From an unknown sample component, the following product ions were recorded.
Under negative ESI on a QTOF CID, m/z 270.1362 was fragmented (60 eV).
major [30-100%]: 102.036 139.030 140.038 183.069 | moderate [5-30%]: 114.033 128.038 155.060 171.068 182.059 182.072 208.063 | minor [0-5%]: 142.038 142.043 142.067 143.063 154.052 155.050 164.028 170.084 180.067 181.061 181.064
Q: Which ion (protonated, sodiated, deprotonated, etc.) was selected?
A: [M-H]-
Q: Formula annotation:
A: C14H17N5O
Q: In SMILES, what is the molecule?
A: Cc1nnc2c3ccccc3c(NC(C)CCO)nn12
